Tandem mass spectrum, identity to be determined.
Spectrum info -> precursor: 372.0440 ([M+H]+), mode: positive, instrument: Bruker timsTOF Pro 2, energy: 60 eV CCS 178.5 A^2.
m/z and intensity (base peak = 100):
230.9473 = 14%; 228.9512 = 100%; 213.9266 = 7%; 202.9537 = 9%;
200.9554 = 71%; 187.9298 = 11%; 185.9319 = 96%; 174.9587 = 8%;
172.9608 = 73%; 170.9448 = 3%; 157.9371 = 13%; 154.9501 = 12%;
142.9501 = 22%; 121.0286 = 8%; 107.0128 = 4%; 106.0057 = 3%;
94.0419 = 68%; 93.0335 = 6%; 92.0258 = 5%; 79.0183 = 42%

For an [M+H]+ ion, the uncharged species has mass 372.0440 - 1.0073 = 371.0367 Da.
Elemental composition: C15H18BrNO5, -0.3 ppm, RDBE 7.
Interpretation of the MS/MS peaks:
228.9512 C8H6BrO3+, loss of C7H13NO2
200.9554 C7H6BrO2+, loss of C8H13NO3
172.9608 C6H6BrO+, loss of C9H13NO4
154.9501 C6H4Br+, loss of C9H15NO5
79.0183 C5H3O+, loss of C10H16BrNO4
These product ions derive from CCOc1c(Br)cc(C(=O)N2CCCC2C(=O)O)cc1OC, molecular formula C15H18BrNO5.
